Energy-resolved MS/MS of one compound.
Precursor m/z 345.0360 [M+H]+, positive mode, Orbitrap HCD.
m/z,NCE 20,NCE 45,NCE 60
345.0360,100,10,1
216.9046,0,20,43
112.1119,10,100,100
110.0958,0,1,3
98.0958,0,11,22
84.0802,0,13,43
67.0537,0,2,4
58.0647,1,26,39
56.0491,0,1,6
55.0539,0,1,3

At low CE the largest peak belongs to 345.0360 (C14H19BrClN2O+); by high CE, 112.1119 (C7H14N+) is largest.
{"formula": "C14H18BrClN2O", "smiles": "CCN1CCCC1CNC(=O)c1cc(Br)ccc1Cl"}
